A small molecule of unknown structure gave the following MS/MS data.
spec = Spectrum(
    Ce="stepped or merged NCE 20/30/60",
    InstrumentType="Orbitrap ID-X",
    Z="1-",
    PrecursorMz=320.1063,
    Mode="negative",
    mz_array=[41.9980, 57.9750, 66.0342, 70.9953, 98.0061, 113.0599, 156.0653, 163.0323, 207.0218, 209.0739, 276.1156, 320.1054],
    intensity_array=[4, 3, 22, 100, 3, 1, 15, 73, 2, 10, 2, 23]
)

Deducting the [M-H]- adduct from the precursor gives 320.1063 + 1.0073 = 321.1136 Da.
Formula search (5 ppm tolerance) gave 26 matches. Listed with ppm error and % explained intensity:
C10H20ClN7OS -0.9 ppm, 98%
C11H23F3NO2PS -1.1 ppm, 96%
C15H19N3O3S -3.5 ppm, 100%
C13H18F3N3OS +4.1 ppm, 98%
A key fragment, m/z 276.1156, matches C14H18N3OS- derived from C15H19N3O3S and has no counterpart in C10H20ClN7OS.
Selected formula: C15H19N3O3S (error -3.5 ppm, RDBE 8).
Assign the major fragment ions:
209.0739 C10H13N2OS-, loss of C5H5NO2
163.0323 C8H7N2S-, loss of C7H11NO3
156.0653 C7H10NO3-, loss of C8H8N2S
66.0342 C4H4N-, loss of C11H14N2O3S
41.9980 CNO-, loss of C14H18N2O2S; cyanate
Each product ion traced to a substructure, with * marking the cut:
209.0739 *c1nc(C)c(C(=O)NC(*)C(C)CC)s1
163.0323 *c1sc(-n2cccc2)nc1C
156.0653 *C(=O)NC(C(=O)O)C(C)CC
66.0342 *n1cccc1
Conclusion: EiM08-09946, C15H19N3O3S, CCC(C)C(NC(=O)c1sc(-n2cccc2)nc1C)C(=O)O.
